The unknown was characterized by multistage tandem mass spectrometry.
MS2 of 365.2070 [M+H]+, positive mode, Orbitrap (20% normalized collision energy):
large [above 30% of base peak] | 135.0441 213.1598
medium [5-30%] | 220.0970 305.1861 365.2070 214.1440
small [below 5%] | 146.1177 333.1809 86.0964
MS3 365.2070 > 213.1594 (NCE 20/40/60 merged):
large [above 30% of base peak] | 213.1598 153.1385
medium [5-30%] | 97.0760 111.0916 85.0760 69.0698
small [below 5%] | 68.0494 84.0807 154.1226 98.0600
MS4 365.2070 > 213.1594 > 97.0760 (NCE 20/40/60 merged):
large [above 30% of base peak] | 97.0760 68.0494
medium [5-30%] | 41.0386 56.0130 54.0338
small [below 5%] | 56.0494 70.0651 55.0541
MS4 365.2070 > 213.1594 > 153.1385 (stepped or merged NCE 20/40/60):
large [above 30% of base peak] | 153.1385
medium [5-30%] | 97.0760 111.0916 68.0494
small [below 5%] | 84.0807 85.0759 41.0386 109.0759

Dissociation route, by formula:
C19H29N2O5+ -(C8H8O3)-> C11H21N2O2+ -(C2H4O2)-> C9H17N2+
FORMULA: C19H28N2O5
SMILES: COC(=O)C(CC(C)C)NC(=O)CCCNC(=O)c1ccc(OC)cc1
